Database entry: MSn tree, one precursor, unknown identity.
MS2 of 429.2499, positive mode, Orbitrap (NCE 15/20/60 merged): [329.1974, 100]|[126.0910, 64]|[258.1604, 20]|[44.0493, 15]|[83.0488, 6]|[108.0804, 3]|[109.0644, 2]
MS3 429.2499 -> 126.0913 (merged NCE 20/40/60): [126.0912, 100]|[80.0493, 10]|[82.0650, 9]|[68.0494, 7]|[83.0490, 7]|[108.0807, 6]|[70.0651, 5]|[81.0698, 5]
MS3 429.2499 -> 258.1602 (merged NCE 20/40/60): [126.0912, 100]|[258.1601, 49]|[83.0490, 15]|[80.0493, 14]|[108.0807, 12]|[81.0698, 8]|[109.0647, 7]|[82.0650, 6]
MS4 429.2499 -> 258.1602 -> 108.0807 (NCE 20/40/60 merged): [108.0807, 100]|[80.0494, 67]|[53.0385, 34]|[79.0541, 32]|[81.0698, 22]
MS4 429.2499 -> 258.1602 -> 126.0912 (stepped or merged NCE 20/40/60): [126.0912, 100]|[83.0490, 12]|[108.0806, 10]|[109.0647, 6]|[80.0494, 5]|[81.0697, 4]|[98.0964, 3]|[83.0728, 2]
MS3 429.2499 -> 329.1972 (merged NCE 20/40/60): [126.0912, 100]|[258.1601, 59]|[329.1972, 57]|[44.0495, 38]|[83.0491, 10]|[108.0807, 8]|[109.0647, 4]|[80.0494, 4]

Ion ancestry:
C23H33N4O4+ -(C16H21N3O3)-> C7H12NO+
C23H33N4O4+ -(C8H13NO3)-> C15H20N3O+ -(C8H10N2O)-> C7H10N+
C23H33N4O4+ -(C8H13NO3)-> C15H20N3O+ -(C8H8N2)-> C7H12NO+
C23H33N4O4+ -(C5H8O2)-> C18H25N4O2+
adduct	[M+H]+
formula	C23H32N4O4
smiles	Cc1ccccc1-c1noc(CC2CCCN(C(=O)C(C)NC(=O)OC(C)(C)C)C2)n1
